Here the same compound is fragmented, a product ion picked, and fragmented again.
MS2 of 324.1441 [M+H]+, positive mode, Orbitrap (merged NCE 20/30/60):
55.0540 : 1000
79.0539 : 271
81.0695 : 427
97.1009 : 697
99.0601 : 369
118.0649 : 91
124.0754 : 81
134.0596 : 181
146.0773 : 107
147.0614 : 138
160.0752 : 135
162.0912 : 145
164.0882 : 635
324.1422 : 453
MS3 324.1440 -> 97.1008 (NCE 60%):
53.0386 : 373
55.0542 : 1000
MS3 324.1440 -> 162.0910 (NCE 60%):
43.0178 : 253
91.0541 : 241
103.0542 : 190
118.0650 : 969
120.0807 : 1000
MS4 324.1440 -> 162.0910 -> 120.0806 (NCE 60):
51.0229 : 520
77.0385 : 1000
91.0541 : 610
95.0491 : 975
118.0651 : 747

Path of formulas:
C14H24F2NO3S+ -(C7H11F2NO3S)-> C7H13+
- What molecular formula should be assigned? C14H23F2NO3S
- What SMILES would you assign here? O=C(NS(=O)(=O)CC1CCCCC1)C1CCCC1C(F)F
